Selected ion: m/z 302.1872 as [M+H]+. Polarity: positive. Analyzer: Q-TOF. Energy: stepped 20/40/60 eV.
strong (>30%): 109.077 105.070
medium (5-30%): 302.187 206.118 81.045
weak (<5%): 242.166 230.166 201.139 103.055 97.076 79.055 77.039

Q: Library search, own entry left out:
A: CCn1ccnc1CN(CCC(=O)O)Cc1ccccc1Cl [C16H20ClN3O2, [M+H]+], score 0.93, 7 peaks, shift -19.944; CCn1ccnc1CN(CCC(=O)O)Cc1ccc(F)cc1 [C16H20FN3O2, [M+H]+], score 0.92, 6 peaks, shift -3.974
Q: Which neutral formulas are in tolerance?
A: C17H23N3O2 (+3.0 ppm), C12H23F4N3O (+7.3 ppm), C14H24F5N (-9.9 ppm); 16 CHNOPSFCl formulas within 10 ppm
Q: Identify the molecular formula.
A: C17H23N3O2
Q: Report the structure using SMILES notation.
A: O=C(O)CCN(Cc1cccc(C)c1)Cc1nccn1CC
